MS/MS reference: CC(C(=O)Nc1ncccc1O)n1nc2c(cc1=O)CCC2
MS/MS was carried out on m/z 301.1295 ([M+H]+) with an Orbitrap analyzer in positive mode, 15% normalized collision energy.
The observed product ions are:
301.1298;9 <C15H17N4O3+>, 191.0815;100 <C10H11N2O2+>, 163.0866;9 <C9H11N2O+>, 111.0552;12 <C5H7N2O+>
